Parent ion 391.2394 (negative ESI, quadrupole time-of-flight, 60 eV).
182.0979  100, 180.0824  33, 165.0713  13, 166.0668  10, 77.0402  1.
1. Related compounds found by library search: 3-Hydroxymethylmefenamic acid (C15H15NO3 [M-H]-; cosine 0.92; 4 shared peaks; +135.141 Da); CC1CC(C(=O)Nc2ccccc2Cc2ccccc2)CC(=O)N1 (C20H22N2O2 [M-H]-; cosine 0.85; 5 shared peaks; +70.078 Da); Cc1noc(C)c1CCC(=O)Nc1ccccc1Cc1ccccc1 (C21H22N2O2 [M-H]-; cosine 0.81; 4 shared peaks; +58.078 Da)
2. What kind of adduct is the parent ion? [M-H]-
3. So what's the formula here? C25H32N2O2
4. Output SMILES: CC(C)(C)NC(=O)CC1(C(=O)Nc2ccccc2Cc2ccccc2)CCCC1
